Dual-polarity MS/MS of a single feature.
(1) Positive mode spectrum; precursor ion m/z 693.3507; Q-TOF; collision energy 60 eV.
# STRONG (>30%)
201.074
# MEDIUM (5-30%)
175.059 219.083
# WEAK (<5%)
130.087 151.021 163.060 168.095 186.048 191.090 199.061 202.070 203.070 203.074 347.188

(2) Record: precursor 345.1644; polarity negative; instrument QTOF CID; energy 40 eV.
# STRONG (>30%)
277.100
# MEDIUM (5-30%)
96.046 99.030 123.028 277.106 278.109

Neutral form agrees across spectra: 346.1717 from 693.3507 as [2M+H]+, 346.1717 from 345.1644 as [M-H]-.
{"formula": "C19H26N2O2S", "fragments": "from the [2M+H]+ precursor, 219.083 C13H15OS+, 201.074 C13H13S+, 191.090 C12H15S+, 175.059 C11H11S+, 151.021 C8H7OS+", "smiles": "Cc1ccc(SC2CCCC2)c(C(=O)NC2CCC(=O)N(C)C2)c1"}
